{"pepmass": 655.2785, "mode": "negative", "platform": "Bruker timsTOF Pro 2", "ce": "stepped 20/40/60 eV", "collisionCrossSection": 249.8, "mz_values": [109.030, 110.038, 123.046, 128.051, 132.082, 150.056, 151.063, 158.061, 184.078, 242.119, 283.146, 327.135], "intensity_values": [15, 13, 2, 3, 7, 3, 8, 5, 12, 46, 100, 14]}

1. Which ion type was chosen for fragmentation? [2M-H]-
2. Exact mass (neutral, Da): 328.1423
3. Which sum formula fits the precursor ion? C36H39N4O8-
4. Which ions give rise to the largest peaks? 327.135 C18H19N2O4-; 283.146 C17H19N2O2-; 242.119 C15H16NO2-; 184.078 C12H10NO-; 132.082 C9H10N-
5. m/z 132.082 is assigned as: C9H10N-
6. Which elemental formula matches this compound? C18H20N2O4
7. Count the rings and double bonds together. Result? 10
8. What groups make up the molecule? carboxylic acid; amide; benzene ring
9. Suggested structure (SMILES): Cc1noc(C)c1C(C)C(=O)N1CCC(C(=O)O)c2ccccc21
